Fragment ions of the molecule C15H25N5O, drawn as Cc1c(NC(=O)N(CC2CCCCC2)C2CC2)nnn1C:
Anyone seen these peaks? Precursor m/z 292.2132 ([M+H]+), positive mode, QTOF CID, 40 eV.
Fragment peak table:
139.062  100 = C5H7N4O+ / 97.102  8 = C7H13+ / 154.160  5 = C10H20N+
83.061  4 = C4H7N2+
